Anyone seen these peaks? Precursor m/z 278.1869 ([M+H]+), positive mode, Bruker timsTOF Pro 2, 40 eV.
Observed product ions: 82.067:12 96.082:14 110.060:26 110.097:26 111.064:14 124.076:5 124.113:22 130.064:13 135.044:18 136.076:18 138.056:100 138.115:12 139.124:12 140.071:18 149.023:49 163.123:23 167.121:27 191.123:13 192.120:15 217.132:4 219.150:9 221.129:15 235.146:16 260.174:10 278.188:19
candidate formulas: C8H23N9S (-0.3 ppm), C15H23N3O2 (+2.2 ppm), C13H28NO3P (-3.8 ppm), C10H24ClN7 (+5.2 ppm), C8H20FN9O (+7.7 ppm); 7 CHNOPSFCl formulas within 10 ppm
formula: C15H23N3O2
precursor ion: C15H24N3O2+
rdbe: 6
name: 4-[(4aS,7aS)-6-methyl-octahydro-1H-pyrrolo[3,4-b]pyridine-1-carbonyl]-2-propyl-1,3-oxazole
smiles: CCCc1nc(C(=O)N2CCCC3CN(C)CC32)co1
